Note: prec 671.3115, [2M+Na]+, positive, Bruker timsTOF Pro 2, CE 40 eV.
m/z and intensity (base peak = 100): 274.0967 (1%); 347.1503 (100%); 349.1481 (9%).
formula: C17H25ClN2O2
groups: amide; alcohol; tertiary amine; benzene ring; piperidine; aryl chloride
smiles: CCc1cccc(Cl)c1CN1CCCC(O)(CC(=O)NC)C1
